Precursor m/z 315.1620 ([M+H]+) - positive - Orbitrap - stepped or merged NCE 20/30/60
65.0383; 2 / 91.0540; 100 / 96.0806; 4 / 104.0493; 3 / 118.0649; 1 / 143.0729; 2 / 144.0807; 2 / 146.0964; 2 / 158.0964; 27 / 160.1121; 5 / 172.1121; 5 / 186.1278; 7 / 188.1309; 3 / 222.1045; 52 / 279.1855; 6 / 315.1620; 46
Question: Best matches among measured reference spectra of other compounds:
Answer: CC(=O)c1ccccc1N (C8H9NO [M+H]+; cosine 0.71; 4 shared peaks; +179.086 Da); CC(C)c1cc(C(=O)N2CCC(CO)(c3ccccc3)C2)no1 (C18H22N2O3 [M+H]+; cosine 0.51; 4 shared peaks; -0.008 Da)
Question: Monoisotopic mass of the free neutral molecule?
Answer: 314.1550
Question: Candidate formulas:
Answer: C19H23ClN2 (-0.8 ppm), C17H19FN4O (+1.4 ppm), C9H26N6O2S2 (-3.6 ppm), C15H24FN2O2P (-3.9 ppm); 14 CHNOPSFCl formulas within 5 ppm
Question: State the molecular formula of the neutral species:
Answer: C19H23ClN2
Question: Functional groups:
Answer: tertiary amine, aniline nitrogen, benzene ring, piperidine
Question: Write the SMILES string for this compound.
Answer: ClC1(CNc2ccccc2)CCN(Cc2ccccc2)CC1
